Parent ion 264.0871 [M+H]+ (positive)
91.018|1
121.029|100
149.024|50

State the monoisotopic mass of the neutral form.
263.0794
Which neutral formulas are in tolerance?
C9H9F4N5 (+1.6 ppm), C13H13NO5 (+1.7 ppm), C8H16F3NO3S (-1.8 ppm); 18 CHNOPSFCl formulas within 10 ppm
Provide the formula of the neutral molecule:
C13H13NO5
Peak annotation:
149.024 C8H5O3+, 121.029 C7H5O2+
What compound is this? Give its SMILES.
O=C(O)C1CCN(C(=O)c2ccc3c(c2)OCO3)C1
Compound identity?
1-(1,3-dioxaindane-5-carbonyl)pyrrolidine-3-carboxylic acid
MS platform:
Bruker timsTOF Pro 2
Which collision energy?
60 eV
Collision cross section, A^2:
156.9
